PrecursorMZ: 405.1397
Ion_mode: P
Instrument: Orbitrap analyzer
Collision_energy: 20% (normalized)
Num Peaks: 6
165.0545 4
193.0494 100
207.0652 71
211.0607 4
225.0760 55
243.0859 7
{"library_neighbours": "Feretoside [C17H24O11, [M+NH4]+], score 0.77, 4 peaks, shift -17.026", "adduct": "[M+H]+", "formula": "C17H24O11", "fragments": "243.0859 C11H15O6+, 225.0760 C11H13O5+, 207.0652 C11H11O4+, 193.0494 C10H9O4+, 165.0545 C9H9O3+", "class": "Terpene glycosides", "smiles": "C(=O)(OC)C1=COC(OC2OC(CO)C(O)C(O)C2O)C2C(C)CC(=O)C12O", "name": "Hastatoside", "reported_from": "Verbena officinalis, Penstemon secundiflorus, among others"}
